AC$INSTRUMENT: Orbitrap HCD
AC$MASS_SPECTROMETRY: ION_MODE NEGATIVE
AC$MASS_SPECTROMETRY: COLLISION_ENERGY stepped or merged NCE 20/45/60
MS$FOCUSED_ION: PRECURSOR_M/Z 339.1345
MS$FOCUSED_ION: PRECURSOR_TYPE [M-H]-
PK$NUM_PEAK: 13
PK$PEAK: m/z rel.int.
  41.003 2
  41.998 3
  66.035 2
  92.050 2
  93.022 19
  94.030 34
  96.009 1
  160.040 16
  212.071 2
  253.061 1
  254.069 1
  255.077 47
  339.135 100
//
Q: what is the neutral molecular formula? C19H20N2O4
Tentative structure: CC(=O)c1ccc(NC(=O)c2ccnc(OC3CCOCC3)c2)cc1
